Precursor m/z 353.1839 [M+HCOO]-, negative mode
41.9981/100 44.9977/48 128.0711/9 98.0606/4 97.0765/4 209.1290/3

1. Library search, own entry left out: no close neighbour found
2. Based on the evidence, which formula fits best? C15H24N4O3
3. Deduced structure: CCNC(=O)N1CCCCC1c1nnc(C2CCOCC2)o1
4. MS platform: Orbitrap ID-X
5. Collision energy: NCE 60%
